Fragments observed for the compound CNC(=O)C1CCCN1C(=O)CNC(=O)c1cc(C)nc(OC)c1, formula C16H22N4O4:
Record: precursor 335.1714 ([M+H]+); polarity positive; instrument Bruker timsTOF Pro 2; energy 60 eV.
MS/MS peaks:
(123.0685) 999 | (179.0821) 274 C9H11N2O2+ | (70.0661) 106 C4H8N+ | (122.0607) 48 C7H8NO+ |
(119.0608) 41 C7H7N2+ | (91.0423) 38 C6H5N+ | (147.0556) 37 C8H7N2O+ | (92.0500) 35 C6H6N+ |
(150.0556) 33 C8H8NO2+ | (136.0398) 32 C7H6NO2+ | (108.0452) 31 C6H6NO+ | (90.0348) 29 C6H4N+
Collision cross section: 185.7
